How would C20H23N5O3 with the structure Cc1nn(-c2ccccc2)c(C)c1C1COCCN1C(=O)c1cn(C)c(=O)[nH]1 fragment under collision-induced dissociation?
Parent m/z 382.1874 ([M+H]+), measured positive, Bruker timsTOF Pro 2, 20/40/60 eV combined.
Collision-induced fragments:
peak_mz = 382.188; h = 32; ann = C20H24N5O3+
peak_mz = 258.160; h = 6; ann = C15H20N3O+
peak_mz = 215.118; h = 30; ann = C13H15N2O+
peak_mz = 210.088; h = 50; ann = C9H12N3O3+
peak_mz = 173.108; h = 15; ann = C11H13N2+
peak_mz = 168.078; h = 27; ann = C7H10N3O2+
peak_mz = 125.036; h = 100; ann = C5H5N2O2+
peak_mz = 124.052; h = 10; ann = C5H6N3O+
peak_mz = 118.066; h = 9
peak_mz = 69.045; h = 6; ann = C3H5N2+
Ion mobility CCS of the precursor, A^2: 197.9
